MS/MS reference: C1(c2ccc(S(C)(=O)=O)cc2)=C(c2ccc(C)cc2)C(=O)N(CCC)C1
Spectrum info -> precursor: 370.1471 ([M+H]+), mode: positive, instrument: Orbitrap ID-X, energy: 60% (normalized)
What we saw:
tall (above 30% of base peak):
129.057, 157.052, 174.055, 206.109 [C16H14+], 236.038 [C11H10NO3S+]
medium (5-30%):
119.049, 173.048, 191.086 [C15H11+]
